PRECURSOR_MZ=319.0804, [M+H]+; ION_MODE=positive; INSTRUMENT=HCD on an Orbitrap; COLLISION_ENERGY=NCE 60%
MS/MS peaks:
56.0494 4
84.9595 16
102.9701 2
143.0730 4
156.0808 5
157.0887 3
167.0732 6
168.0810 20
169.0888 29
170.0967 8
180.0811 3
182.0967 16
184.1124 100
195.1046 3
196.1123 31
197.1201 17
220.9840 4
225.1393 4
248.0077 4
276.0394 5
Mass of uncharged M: 318.0732
Precursor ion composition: C16H20BrN2+
Propose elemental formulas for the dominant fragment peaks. 197.1201 C14H15N+; 196.1123 C14H14N+; 184.1124 C13H14N+; 169.0888 C12H11N+; 168.0810 C12H10N+
Note: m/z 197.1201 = C14H15N+
How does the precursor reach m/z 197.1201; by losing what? C2H5BrN
Write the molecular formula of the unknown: C16H19BrN2
What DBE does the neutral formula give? 8
Which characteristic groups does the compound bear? tertiary amine; benzene ring; indole; aryl bromide
Resolved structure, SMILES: CCN1CCn2c3c(c4cc(Br)ccc42)CCCC31
Identify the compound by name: Antidepressant agent 1
